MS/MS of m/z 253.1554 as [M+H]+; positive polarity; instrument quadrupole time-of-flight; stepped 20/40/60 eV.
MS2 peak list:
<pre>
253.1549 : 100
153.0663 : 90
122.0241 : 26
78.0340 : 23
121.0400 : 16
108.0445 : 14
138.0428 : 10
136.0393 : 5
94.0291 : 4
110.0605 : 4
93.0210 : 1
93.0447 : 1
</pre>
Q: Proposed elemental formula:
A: C13H20N2O3
Q: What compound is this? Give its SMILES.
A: C(=O)(NC(C)(CO)C(C)C)c1ccc(OC)nc1
